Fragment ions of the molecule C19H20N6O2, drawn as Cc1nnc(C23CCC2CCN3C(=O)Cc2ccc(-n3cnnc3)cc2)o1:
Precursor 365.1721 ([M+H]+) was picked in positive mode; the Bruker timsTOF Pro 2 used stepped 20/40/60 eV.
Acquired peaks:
> 30 %:
186.0665	365.1733
5–30 %:
96.0813	131.0583	159.0795	280.1193	281.1362	337.1412
